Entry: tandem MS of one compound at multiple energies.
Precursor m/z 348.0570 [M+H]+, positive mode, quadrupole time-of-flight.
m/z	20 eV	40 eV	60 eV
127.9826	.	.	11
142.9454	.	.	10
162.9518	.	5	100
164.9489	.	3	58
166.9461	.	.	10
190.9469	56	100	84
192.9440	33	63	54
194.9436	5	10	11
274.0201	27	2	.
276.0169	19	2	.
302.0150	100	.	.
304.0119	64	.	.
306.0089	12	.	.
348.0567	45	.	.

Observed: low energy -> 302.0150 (C13H11Cl2FNO2+) base peak; high energy -> 162.9518 (C6H2Cl2F+) base peak.
1. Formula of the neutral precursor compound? C15H16Cl2FNO3
2. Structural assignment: CCOC(=O)C1CCCN(C(=O)c2cc(F)c(Cl)cc2Cl)C1
3. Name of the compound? ethyl 1-(2,4-dichloro-5-fluorobenzoyl)piperidine-3-carboxylate
